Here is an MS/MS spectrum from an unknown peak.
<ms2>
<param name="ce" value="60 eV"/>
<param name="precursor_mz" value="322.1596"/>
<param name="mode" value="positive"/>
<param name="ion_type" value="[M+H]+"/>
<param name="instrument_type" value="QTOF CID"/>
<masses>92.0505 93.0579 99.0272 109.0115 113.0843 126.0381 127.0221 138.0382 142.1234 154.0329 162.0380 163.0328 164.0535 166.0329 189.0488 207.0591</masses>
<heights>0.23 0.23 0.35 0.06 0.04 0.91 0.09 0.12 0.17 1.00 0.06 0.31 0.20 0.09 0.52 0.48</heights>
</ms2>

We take [M+H]+, so the intact neutral weighs 322.1596 - 1.0073 = 321.1523 Da.
Filtering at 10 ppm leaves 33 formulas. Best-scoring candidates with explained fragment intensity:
C16H23N3O2S +3.8 ppm, 100%
C13H21F2N3O4 +7.2 ppm, 70%
C9H20FN9OS +8.6 ppm, 92%
Top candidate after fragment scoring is C16H23N3O2S at +3.8 ppm with RDBE 7.
Observed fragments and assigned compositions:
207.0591 C10H11N2OS+, loss of C6H13NO
189.0488 C10H9N2S+, loss of C6H15NO2
163.0328 C8H7N2S+, loss of C8H17NO2
142.1234 C8H16NO+, loss of C8H8N2OS
113.0843 C6H11NO+, loss of C10H13N2OS
93.0579 C6H7N+, loss of C10H17N2O2S
92.0505 C6H6N+, loss of C10H18N2O2S
These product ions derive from CCC1CN(C(C)c2nc3sc(C)c(C)c3c(=O)[nH]2)CCO1, molecular formula C16H23N3O2S.
